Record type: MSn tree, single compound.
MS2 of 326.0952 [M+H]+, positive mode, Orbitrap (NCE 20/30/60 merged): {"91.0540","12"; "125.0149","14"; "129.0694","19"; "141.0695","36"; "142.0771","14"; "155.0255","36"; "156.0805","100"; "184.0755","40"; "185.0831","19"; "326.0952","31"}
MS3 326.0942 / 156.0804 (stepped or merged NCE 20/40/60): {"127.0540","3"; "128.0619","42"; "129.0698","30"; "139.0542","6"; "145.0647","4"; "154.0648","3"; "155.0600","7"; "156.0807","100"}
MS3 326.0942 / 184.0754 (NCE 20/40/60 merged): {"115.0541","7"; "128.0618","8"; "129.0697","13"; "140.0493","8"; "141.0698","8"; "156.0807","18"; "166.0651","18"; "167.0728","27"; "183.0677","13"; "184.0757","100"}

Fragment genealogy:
C19H17ClNO2+, minus C8H7ClO2 gives C11H10N+
C19H17ClNO2+, minus C7H7ClO gives C12H10NO+
formula	C19H16ClNO2
smiles	Cc1cc(OCC(=O)Nc2cccc3ccccc23)ccc1Cl
